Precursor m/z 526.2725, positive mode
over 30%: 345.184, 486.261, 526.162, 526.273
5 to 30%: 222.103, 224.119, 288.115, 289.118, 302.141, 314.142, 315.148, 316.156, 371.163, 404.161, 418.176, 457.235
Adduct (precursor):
[M+H]+
Empirical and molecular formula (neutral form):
C27H33F2N7O2
Calculate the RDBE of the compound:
14
Inferred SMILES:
CNC(=O)N1CCc2c(c(N3CCCc4cc(-c5cnn(C)c5)c(C(F)F)cc43)nn2C2CCOCC2)C1
Instrument:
Orbitrap ID-X, MSn scans merged into one pseudo-MS2
Energy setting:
NCE 15/20/40/60 merged
